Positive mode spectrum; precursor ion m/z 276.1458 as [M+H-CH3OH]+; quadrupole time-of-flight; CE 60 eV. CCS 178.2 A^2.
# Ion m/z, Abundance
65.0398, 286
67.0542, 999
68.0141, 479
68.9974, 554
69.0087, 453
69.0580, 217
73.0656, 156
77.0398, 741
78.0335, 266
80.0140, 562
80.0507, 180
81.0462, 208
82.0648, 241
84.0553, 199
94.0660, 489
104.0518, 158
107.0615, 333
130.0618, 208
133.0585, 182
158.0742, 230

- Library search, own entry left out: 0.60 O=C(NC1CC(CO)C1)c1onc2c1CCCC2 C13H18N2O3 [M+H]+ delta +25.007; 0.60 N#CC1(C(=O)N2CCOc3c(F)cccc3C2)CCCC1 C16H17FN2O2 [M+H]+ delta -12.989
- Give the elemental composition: C14H21N5O3
- Precursor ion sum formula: C13H18N5O2+
- Peak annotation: 107.0615 C6H7N2+; 84.0553 C3H6N3+; 81.0462 C4H5N2+; 73.0656 C4H9O+; 69.0087 C2HN2O+; 67.0542 C5H7+; 65.0398 C5H5+
- Elucidated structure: CCC(O)Cn1cc(-c2nc(C3(OC)CCCC3)no2)nn1
